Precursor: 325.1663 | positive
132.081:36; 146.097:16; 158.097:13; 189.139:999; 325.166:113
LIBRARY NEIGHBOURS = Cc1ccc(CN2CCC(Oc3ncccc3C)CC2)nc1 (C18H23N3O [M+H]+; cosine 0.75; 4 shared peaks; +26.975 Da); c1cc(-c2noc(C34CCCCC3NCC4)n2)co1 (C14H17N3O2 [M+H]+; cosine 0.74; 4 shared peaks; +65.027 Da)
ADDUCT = [M+H]+
NEUTRAL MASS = 324.1586
CANDIDATE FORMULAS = C18H20N4O2 (+1.2 ppm), C11H17FN10O (+6.0 ppm), C14H16N10 (+9.5 ppm); 34 CHNOPSFCl formulas within 10 ppm
FORMULA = C18H20N4O2
SMILES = c1ccc(N2CCCN(Cc3nc(-c4ccoc4)no3)CC2)cc1
INSTRUMENT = Bruker timsTOF Pro 2
COLLISION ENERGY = 20 eV
CCS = 172.0
